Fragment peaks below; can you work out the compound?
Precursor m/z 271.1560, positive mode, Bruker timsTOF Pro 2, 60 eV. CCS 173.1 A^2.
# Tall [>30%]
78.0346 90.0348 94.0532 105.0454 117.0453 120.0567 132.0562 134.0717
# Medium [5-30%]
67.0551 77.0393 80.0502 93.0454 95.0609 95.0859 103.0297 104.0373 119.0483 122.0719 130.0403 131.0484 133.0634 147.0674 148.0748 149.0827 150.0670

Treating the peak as [M+H]+ leaves a neutral of 271.1560 - 1.0073 = 270.1487 Da.
15 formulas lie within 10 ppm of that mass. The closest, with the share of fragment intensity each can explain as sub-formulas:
C12H19FN4O2 -1.8 ppm, 76%
C15H18N4O +2.5 ppm, 100%
C13H23N2O2P -3.7 ppm, 42%
C8H15FN10 +8.2 ppm, 96%
Preferred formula C15H18N4O -- +2.5 ppm, RDBE 9, strongest fragment support.
Key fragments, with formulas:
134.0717 C7H8N3+, loss of C8H11NO
132.0562 C7H6N3+, loss of C8H13NO
117.0453 C7H5N2+, loss of C8H14N2O
105.0454 C6H5N2+, loss of C9H14N2O
94.0532 C5H6N2+, loss of C10H13N2O
90.0348 C6H4N+, loss of C9H15N3O
78.0346 C5H4N+, loss of C10H15N3O
Which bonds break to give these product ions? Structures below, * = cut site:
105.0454 *c1cnc(N)cc1C
94.0532 *c1cnc(N)cc1*
90.0348 *c1cc(C)c(*)cn1
Final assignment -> 4-methyl-5-(5-{spiro[2.4]heptan-4-yl}-1,2,4-oxadiazol-3-yl)pyridin-2-amine, C15H18N4O, Cc1cc(N)ncc1-c1noc(C2CCCC23CC3)n1
